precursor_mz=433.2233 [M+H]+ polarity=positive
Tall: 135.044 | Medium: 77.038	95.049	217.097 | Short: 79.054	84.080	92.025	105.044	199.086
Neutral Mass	432.2161
Candidate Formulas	C25H28N4O3 (-0.3 ppm), C18H38Cl2N2O5 (+0.6 ppm), C15H37N4O6PS (-2.6 ppm); 64 CHNOPSFCl formulas within 5 ppm
Formula	C25H28N4O3
Fragments	217.097 C12H13N2O2+; 199.086 C12H11N2O+; 135.044 C8H7O2+; 95.049 C6H7O+; 77.038 C6H5+
Smiles	COc1ccccc1C(=O)NC1CCN(C(=O)c2cc(-c3ccc(C)cc3C)n[nH]2)CC1
Instrument	Orbitrap ID-X
Collision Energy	NCE 60%
